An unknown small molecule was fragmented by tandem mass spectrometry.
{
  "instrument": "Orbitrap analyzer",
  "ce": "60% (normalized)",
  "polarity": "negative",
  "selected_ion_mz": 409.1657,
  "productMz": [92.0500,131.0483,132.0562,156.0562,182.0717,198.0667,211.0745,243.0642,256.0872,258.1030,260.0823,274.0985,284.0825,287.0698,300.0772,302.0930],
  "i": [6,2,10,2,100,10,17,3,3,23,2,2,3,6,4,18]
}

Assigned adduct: [M-H]-. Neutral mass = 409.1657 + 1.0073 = 410.1730 Da.
Of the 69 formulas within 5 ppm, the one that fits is C25H22N4O2 (-3.2 ppm, RDBE 17).
Fragment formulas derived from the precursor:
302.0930 C18H12N3O2-, loss of C7H9N
300.0772 C18H10N3O2-, loss of C7H11N
258.1030 C17H12N3-, loss of C8H9NO2
256.0872 C17H10N3-, loss of C8H11NO2
211.0745 C12H9N3O-, loss of C13H12NO
198.0667 C11H8N3O-, loss of C14H13NO
182.0717 C11H8N3-, loss of C14H13NO2
132.0562 C7H6N3-, loss of C18H15NO2
92.0500 C6H6N-, loss of C19H15N3O2
Hence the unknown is O=C(Nc1ccccc1)C1=C(C)Nc2nc3ccccc3n2C1c1ccccc1OC, corresponding to C25H22N4O2.
Isomeric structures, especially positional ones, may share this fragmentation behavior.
